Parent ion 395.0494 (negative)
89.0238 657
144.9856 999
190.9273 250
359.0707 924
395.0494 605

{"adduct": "[M+Cl]-", "formula": "C17H14ClFN4O2", "groups": "amide; benzene ring; pyridine; imidazole; aryl fluoride; aryl chloride", "smiles": "n1(-c2ccc(CNC(=O)COc3ccc(F)cc3Cl)cn2)ccnc1", "instrument": "Orbitrap ID-X", "collision_energy": "stepped or merged NCE 15/20/60"}
